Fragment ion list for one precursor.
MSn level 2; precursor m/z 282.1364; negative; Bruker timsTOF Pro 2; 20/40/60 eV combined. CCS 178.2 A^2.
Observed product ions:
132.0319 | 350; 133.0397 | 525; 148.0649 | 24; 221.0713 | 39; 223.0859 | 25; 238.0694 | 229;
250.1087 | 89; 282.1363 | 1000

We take [M-H]-, so the intact neutral weighs 282.1364 + 1.0073 = 283.1437 Da.
Mass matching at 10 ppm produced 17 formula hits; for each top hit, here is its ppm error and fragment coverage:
C15H17N5O +1.3 ppm, 82%
C12H18FN5O2 -2.7 ppm, 82%
C13H22N3O2P -4.5 ppm, 82%
C14H22ClN3O -5.2 ppm, 77%
C10H17F4N5 +5.9 ppm, 64%
Coverage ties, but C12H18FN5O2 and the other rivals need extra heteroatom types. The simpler C15H17N5O is right (+1.3 ppm; RDBE 10).
Top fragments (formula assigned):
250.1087 C14H12N5-, loss of methanol (CH4O)
132.0319 C5H2N5-, loss of C10H14O
Fragment-to-structure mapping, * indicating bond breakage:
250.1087 *c1ccccc1C(CC)Nc1ncnc2nc[nH]c12
132.0319 *Nc1ncnc2nc[nH]c12
Taken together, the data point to CCC(Nc1ncnc2nc[nH]c12)c1ccccc1OC (C15H17N5O).
